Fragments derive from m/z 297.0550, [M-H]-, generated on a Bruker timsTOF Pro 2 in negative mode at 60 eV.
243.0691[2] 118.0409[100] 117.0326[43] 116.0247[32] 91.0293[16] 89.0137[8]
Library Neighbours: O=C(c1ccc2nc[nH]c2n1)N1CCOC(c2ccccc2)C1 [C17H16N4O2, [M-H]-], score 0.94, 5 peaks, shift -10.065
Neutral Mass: 298.0621
Formula: C15H11ClN4O
Fragments: 118.0409 C6H4N3-; 116.0247 C6H2N3-
Smiles: n1ccc(C(=O)N2CCc3c(Cl)cccc32)c2nc[nH]c12
